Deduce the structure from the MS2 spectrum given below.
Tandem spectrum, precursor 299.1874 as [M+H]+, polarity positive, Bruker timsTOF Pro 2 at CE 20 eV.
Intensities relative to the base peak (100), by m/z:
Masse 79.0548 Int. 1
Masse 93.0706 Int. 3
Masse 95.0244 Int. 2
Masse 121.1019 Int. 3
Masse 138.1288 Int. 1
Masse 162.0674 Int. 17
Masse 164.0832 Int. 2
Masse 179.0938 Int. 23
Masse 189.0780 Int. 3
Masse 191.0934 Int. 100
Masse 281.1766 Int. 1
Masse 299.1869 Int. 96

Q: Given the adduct [M+H]+, what is the neutral mass? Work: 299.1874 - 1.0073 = 298.1801 Da.
Formula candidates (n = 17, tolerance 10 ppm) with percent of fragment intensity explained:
C9H24ClFN8 +1.6 ppm, 94%
C17H22N4O +2.6 ppm, 100%
C17H30S2 +4.1 ppm, 85%
No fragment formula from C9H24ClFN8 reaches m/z 281.1766, yet C17H22N4O explains it as C17H21N4+.
In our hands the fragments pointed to C17H22N4O: +2.6 ppm, RDBE 9.
Top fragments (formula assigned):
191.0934 C9H11N4O+, loss of C8H12
179.0938 C8H11N4O+, loss of C9H12
162.0674 C8H8N3O+, loss of C9H15N
The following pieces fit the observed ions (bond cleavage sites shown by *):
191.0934 *CN(*)C(=O)c1cnc(C2CC2)nc1N
179.0938 *N(*)C(=O)c1cnc(C2CC2)nc1N
162.0674 *C(=O)c1cnc(C2CC2)nc1N
Record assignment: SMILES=Nc1nc(C2CC2)ncc1C(=O)N1CC2(CCC2)C1C1CC1; formula=C17H22N4O
